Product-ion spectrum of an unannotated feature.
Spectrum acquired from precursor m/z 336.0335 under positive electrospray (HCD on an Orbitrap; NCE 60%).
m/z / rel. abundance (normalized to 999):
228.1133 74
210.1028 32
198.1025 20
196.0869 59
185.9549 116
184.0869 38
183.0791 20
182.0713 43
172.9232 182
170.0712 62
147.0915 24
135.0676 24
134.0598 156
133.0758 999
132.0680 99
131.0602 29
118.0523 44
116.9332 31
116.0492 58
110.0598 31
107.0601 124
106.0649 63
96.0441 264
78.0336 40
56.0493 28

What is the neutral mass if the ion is [M+H]+? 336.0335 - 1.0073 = 335.0262 Da.
Allowing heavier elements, C14H14BrN3O2 fits at -2.1 ppm (RDBE 9).
Candidate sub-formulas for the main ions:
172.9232 C5H2BrO2+, loss of C9H13N3
134.0598 C8H8NO+, loss of C6H7BrN2O
133.0758 C8H9N2+, loss of C6H6BrNO2
107.0601 C6H7N2+, loss of C8H8BrNO2
96.0441 C5H6NO+, loss of C9H9BrN2O
Fragment-to-structure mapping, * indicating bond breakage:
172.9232 *C(=O)c1ccc(Br)o1
133.0758 *C1CN(c2ccccn2)C1
The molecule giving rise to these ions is CN(C(=O)c1ccc(Br)o1)C1CN(c2ccccn2)C1 (C14H14BrN3O2).
